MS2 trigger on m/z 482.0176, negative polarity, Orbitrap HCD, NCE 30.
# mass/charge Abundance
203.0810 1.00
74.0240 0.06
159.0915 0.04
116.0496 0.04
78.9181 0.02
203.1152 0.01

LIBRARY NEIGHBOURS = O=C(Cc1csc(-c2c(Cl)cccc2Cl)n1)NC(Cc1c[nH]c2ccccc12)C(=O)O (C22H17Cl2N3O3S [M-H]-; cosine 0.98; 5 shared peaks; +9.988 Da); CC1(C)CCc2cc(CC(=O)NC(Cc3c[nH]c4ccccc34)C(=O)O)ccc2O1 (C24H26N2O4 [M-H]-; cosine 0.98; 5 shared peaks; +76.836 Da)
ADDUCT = [M-H]-
FORMULA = C22H18BrN3O3S
CLASS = Organic acids and derivatives / Carboxylic acids and derivatives
GROUPS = carboxylic acid, amide, benzene ring, indole, thiazole, aryl bromide
SMILES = Brc1cccc(-c2nc(CC(=O)NC(Cc3c[nH]c4ccccc34)C(=O)O)cs2)c1
NAME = (2S)-2-{2-[2-(3-bromophenyl)-1,3-thiazol-4-yl]acetamido}-3-(1H-indol-3-yl)propanoic acid
